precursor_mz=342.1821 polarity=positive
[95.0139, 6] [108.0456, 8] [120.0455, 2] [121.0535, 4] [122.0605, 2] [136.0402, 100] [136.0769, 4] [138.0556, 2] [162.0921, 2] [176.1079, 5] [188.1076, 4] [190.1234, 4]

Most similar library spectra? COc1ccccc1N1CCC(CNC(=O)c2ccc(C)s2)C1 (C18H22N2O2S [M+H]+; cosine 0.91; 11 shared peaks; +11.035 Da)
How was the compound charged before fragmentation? [M+H]+
Formula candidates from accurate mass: C19H23N3O3 (+2.6 ppm), C17H25F2N3S (+3.2 ppm), C14H32ClN3S2 (+6.5 ppm); 41 CHNOPSFCl formulas within 10 ppm
Proposed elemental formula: C19H23N3O3
Any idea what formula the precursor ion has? C19H24N3O3+
Label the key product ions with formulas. 190.1234 C12H16NO+; 188.1076 C12H14NO+; 176.1079 C11H14NO+; 136.0769 C8H10NO+; 136.0402 C7H6NO2+; 121.0535 C7H7NO+; 108.0456 C6H6NO+
Enter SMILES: COc1ccc(C(=O)NCC2CCN(c3ccccc3OC)C2)cn1
Instrument: Bruker timsTOF Pro 2
CE: 40 eV
CCS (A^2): 184.3
